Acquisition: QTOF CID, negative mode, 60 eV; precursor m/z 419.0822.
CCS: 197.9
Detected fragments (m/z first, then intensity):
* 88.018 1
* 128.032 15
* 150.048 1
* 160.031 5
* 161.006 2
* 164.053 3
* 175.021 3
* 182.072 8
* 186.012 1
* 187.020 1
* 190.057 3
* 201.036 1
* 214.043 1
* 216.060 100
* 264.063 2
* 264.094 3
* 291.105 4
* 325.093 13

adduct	[M-H]-
formula	C19H18F2N4OS2
smiles	Nc1nc(SCC(=O)Nc2c(F)cccc2F)nc2sc3c(c12)CCCCC3
